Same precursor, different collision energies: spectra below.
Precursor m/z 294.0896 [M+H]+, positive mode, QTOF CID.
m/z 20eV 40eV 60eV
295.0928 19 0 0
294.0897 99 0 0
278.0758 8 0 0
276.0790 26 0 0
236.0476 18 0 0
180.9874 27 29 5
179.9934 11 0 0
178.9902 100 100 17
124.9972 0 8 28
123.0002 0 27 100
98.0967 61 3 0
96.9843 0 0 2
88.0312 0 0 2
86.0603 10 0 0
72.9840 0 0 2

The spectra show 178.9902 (C9H4ClO2+) as the strongest signal at low energy, with 123.0002 (C7H4Cl+) taking its place at high energy.
Annotate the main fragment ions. 276.0790 C15H15ClNO2+; 236.0476 C12H11ClNO2+; 178.9902 C9H4ClO2+; 123.0002 C7H4Cl+; 98.0967 C6H12N+
What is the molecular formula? C15H16ClNO3
Proposed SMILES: CC1CN(C(=O)c2cc3cc(Cl)ccc3o2)CC(C)O1
Molecule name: 4-(5-chloro-1-benzofuran-2-carbonyl)-2,6-dimethylmorpholine
